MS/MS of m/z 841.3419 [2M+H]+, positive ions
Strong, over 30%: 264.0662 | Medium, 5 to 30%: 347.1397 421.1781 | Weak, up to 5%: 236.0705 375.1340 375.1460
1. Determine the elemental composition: C24H24N2O5
2. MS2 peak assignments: 375.1340 C22H19N2O4+; 347.1397 C21H19N2O3+; 264.0662 C16H10NO3+
3. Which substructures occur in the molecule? ester; amide; imide; benzene ring; piperidine
4. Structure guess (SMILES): CCOC(=O)C1CCCN(C(=O)c2cccc(CN3C(=O)c4ccccc4C3=O)c2)C1
5. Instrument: Bruker timsTOF Pro 2
6. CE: 60 eV
7. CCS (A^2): 275.2
